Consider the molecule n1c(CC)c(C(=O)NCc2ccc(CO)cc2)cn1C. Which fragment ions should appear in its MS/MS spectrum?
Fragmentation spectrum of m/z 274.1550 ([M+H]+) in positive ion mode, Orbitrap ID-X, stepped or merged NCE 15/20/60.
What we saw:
77.0383	19	C6H5+
79.0539	6	C6H7+
91.0540	78	C7H7+
93.0696	64	C7H9+
95.0489	61
105.0445	11	C6H5N2+
109.0758	4	C6H9N2+
111.0916	5	C6H11N2+
121.0647	100	C8H9O+
137.0709	88	C7H9N2O+
256.1445	59	C15H18N3O+
274.1552	87	C15H20N3O2+
